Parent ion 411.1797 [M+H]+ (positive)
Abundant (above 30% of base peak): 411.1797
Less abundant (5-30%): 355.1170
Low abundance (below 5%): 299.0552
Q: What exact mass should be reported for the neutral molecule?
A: 410.1729
Q: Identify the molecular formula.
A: C24H26O6
Q: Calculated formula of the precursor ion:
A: C24H27O6+
Q: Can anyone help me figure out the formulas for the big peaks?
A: 355.1170 C20H19O6+
Q: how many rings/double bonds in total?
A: 12
Q: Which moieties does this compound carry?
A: phenol; methoxy; benzene ring; prenyl
Q: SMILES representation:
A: C1Cc2c(cc3oc4cc(O)c(OC)c(CC=C(C)C)c4c(=O)c3c2O)OC1(C)C
Q: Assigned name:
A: 3-isomangostin
Q: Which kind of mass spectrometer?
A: Orbitrap ID-X
Q: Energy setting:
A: NCE 20
